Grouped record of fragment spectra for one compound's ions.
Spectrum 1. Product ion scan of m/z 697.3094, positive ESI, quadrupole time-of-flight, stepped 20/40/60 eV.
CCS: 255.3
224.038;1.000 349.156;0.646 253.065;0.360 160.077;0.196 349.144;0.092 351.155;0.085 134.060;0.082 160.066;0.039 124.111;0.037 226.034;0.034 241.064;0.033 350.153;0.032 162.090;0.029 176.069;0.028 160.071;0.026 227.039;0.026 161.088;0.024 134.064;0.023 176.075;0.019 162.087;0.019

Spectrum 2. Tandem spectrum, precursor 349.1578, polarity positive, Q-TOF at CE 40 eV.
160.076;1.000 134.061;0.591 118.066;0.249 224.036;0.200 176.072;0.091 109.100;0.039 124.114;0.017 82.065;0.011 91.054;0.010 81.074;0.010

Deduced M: 348.1511 from 697.3094 as [2M+H]+; 348.1505 from 349.1578 as [M+H]+.
FORMULA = C18H24N2O3S
FRAGMENTS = from the [2M+H]+ precursor, 241.064 C10H13N2O3S+, 224.038 C10H10NO3S+, 160.077 C10H10NO+, 134.060 C8H8NO+, 124.111 C8H14N+
SMILES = CC(=O)N1CCc2cc(S(=O)(=O)NCCC3=CCCCC3)ccc21
